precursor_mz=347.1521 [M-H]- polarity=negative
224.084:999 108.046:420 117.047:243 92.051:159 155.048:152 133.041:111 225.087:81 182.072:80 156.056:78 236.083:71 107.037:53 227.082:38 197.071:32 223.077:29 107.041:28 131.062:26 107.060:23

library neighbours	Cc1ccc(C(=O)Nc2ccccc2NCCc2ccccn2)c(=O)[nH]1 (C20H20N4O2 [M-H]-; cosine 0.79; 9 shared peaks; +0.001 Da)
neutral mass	348.1586
formula	C20H20N4O2
smiles	c1(=O)cc(C)[nH]cc1C(=O)Nc1ccccc1NCCc1ccccn1
instrument	Bruker timsTOF Pro 2
collision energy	60 eV
ccs	182.2
